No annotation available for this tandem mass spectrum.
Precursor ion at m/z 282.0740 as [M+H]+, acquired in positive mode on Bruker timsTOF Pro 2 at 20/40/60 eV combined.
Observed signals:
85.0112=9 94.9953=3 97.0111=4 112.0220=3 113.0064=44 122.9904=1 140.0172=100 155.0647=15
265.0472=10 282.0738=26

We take [M+H]+, so the intact neutral weighs 282.0740 - 1.0073 = 281.0667 Da.
Considering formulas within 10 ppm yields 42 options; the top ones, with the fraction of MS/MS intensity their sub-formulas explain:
C7H10F3N7S -1.2 ppm, 100%
C11H11F4NO3 -2.8 ppm, 100%
C12H15N3OS2 +3.8 ppm, 100%
Tie-break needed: C12H15N3OS2 = C7H10F3N7S on fragment coverage. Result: C12H15N3OS2 (+3.8 ppm, RDBE 7).
Interpretation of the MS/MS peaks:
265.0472 C12H13N2OS2+, loss of ammonia (H3N)
155.0647 C7H11N2S+, loss of C5H5NOS
140.0172 C6H6NOS+, loss of C6H10N2S
113.0064 C5H5OS+, loss of C7H11N3S
97.0111 C5H5S+, loss of C7H11N3OS
94.9953 C5H3S+, loss of C7H13N3OS
85.0112 C4H5S+, loss of C8H11N3OS
Which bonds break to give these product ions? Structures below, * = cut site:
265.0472 *C(=O)c1csc(CNc2ncc(C(C)C)s2)c1
155.0647 *CNc1ncc(C(C)C)s1
140.0172 *Cc1cc(C(N)=O)cs1
113.0064 *C(=O)c1csc(*)c1
Formula C12H15N3OS2 - structure c1(NCc2cc(C(N)=O)cs2)ncc(C(C)C)s1.
